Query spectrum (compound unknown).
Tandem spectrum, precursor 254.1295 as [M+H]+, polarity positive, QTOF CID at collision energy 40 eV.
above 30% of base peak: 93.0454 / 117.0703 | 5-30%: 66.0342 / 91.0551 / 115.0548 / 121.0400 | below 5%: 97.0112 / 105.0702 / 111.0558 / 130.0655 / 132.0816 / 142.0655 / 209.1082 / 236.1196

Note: [M+H]+ assumed; M = 254.1295 - 1.0073 = 253.1222 Da.
11 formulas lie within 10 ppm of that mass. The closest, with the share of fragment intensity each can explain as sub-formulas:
C12H16FN3O2 -1.7 ppm, 93%
C15H15N3O +2.8 ppm, 94%
C13H20NO2P -3.7 ppm, 44%
C8H12FN9 +8.9 ppm, 87%
Coverage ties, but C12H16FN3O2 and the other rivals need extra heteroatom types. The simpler C15H15N3O is right (+2.8 ppm; RDBE 10).
Peak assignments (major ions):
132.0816 C9H10N+, loss of C6H6N2O
121.0400 C6H5N2O+, loss of C9H11N
117.0703 C9H9+, loss of C6H7N3O
115.0548 C9H7+, loss of C6H9N3O
105.0702 C8H9+, loss of C7H7N3O
93.0454 C5H5N2+, loss of C10H11NO
91.0551 C7H7+, loss of C8H9N3O; benzyl/tropylium
66.0342 C4H4N+, loss of C11H12N2O
Substructure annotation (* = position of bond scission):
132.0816 *N1CCc2ccccc2C1
121.0400 *C(=O)c1cnc(C)cn1
117.0703 *CCc1ccccc1C*
115.0548 *CCc1ccccc1C*
The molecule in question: 2-(5-methylpyrazine-2-carbonyl)-1,2,3,4-tetrahydroisoquinoline (C15H15N3O), SMILES c1nc(C)cnc1C(=O)N1CCc2ccccc2C1.
Similar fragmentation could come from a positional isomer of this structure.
